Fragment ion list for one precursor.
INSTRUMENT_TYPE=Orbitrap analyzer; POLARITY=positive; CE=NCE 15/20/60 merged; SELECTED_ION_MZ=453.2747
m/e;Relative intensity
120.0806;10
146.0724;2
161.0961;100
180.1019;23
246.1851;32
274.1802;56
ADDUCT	[M+H]+
FRAGMENTS	274.1802 C17H24NO2+, 246.1851 C16H24NO+, 180.1019 C10H14NO2+, 161.0961 C11H13O+, 120.0806 C8H10N+
FORMULA	C27H36N2O4
GROUPS	ester, amide, methoxy, benzene ring
SMILES	COC(=O)C(Cc1ccccc1)NC(=O)C(CC(C)C)NC(=O)c1ccc(C(C)(C)C)cc1
